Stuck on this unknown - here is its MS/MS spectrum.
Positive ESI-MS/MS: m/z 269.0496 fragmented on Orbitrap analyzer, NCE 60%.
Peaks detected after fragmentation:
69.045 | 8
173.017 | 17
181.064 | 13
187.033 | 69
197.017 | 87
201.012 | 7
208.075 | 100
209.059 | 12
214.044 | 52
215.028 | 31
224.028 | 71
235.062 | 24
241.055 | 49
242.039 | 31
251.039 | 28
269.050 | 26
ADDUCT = [M+H]+
FRAGMENTS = 251.039 C13H7N4S+, 241.055 C12H9N4S+, 224.028 C12H6N3S+, 173.017 C9H5N2S+, 69.045 C3H5N2+
NEUTRAL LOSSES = H2O (water) to 251.039; CO (carbon monoxide) to 241.055; CH3NO (formamide (or NH3 + CO)) to 224.028
FORMULA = C13H8N4OS
SMILES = O=C1Nc2ccc3ncsc3c2C1=Cc1cnc[nH]1
